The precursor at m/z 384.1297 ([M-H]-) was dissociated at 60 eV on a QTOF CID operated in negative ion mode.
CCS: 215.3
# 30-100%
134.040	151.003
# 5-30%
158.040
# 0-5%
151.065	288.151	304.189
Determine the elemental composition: C19H20FN5OS. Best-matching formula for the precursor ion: C19H19FN5OS-. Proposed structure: CCc1nc2n(n1)CC(NC(=O)c1csc(Cc3ccc(F)cc3)n1)CC2.
